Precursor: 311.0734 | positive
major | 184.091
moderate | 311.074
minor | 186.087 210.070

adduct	[M+H]+
neutral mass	310.0655
candidate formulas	C13H15ClN4OS (+2.0 ppm), C8H10ClF3N8 (-2.5 ppm), C11H14N6OS2 (-3.0 ppm), C8H17F3N2O3S2 (+9.2 ppm), C9H11N8O3P (-9.8 ppm); 70 CHNOPSFCl formulas within 10 ppm
formula	C13H15ClN4OS
fragments	210.070 C9H12N3OS+, 184.091 C8H14N3S+
smiles	Cc1csc(N2CCN(C(=O)c3cc(Cl)c[nH]3)CC2)n1
instrument	Bruker timsTOF Pro 2
collision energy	20 eV
ccs	174.2
